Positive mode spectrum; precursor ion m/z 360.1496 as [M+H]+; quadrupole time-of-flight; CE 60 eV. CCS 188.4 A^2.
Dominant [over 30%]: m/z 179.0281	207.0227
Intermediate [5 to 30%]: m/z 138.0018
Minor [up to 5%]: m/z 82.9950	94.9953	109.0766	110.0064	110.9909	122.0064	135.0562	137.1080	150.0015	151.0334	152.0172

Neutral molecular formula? C17H21N5O2S
What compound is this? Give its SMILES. Cc1cc(C)n(CCCNC(=O)c2sc3ncn(C)c(=O)c3c2C)n1
Name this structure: N-[3-(3,5-dimethyl-1H-pyrazol-1-yl)propyl]-3,5-dimethyl-4-oxo-3H,4H-thieno[2,3-d]pyrimidine-6-carboxamide
